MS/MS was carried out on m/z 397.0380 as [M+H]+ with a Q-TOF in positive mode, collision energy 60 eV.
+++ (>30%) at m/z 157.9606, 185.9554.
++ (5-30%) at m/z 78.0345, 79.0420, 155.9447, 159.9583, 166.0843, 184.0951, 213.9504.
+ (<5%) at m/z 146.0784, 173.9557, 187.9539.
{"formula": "C14H16BrF3N2O3", "fragments": "213.9504 C7H5BrNO2+; 185.9554 C6H5BrNO+; 184.0951 C7H13F3NO+; 155.9447 C5H3BrN+; 79.0420 C5H5N+", "smiles": "O=C(Cn1cc(Br)ccc1=O)N1CCCC(O)(C(F)(F)F)CC1", "name": "5-bromo-1-{2-[4-hydroxy-4-(trifluoromethyl)azepan-1-yl]-2-oxoethyl}-1,2-dihydropyridin-2-one"}
